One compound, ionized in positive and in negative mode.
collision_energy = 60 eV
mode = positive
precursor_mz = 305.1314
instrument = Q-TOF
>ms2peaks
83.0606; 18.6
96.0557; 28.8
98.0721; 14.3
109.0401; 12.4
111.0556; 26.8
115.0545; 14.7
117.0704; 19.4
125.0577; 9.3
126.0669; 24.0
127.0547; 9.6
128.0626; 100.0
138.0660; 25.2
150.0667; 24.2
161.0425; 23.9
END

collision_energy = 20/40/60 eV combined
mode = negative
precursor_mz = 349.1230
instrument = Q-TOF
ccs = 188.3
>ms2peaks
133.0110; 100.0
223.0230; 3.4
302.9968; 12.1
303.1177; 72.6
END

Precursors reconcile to 304.1241 from 305.1314 as [M+H]+; 304.1248 from 349.1230 as [M+HCOO]-.
1. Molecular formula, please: C16H20N2O2S
2. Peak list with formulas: from the [M+H]+ precursor, 161.0425 C10H9S+; 111.0556 C5H7N2O+; 98.0721 C6H10O+; 96.0557 C6H8O+; 83.0606 C4H7N2+
3. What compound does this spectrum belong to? 3-[1-(1-benzothiophen-2-yl)ethyl]-1-(oxan-4-yl)urea
4. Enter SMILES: CC(NC(=O)NC1CCOCC1)c1cc2ccccc2s1
